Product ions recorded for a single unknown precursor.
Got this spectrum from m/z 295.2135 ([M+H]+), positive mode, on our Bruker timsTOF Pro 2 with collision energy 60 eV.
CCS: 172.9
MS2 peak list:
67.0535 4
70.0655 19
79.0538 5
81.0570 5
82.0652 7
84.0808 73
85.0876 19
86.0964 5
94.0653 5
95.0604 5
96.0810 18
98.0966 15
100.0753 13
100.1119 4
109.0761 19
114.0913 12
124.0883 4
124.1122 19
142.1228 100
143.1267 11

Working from [M+H]+: M = 295.2135 - 1.0073 = 294.2062 Da.
Formula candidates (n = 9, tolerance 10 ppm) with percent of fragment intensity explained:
C8H26N10S -0.1 ppm, 86%
C15H26N4O2 +2.2 ppm, 97%
C8H23FN10O +7.4 ppm, 88%
Selected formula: C15H26N4O2 (error +2.2 ppm, RDBE 5).
Proposed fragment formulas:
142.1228 C8H16NO+, loss of C7H11N3O
124.1122 C8H14N+, loss of C7H13N3O2
109.0761 C6H9N2+, loss of C9H18N2O2
98.0966 C6H12N+, loss of C9H15N3O2
96.0810 C6H10N+, loss of C9H17N3O2
84.0808 C5H10N+, loss of C10H17N3O2
70.0655 C4H8N+, loss of C11H19N3O2
Q: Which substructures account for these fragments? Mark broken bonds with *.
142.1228 *C(C)N1CC(C)OC(C)C1
109.0761 *c1c(C)nn(C)c1C
These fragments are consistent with 2-(2,6-dimethylmorpholin-4-yl)-N-(1,3,5-trimethyl-1H-pyrazol-4-yl)propanamide, C15H26N4O2 (C1C(C)OC(C)CN1C(C)C(=O)Nc1c(C)nn(C)c1C).
Stereochemistry: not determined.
